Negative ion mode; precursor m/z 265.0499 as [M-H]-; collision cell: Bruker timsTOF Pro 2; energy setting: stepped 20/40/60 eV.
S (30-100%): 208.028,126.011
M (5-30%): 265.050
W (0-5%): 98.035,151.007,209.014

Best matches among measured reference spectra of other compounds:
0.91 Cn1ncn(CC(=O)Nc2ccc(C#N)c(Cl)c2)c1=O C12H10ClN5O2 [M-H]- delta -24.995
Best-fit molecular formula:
C11H11ClN4O2
Annotated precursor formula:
C11H10ClN4O2-
Can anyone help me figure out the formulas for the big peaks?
126.011 C6H5ClN-; 98.035 C3H4N3O-
Structure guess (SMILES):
Cn1ncn(CC(=O)Nc2cccc(Cl)c2)c1=O
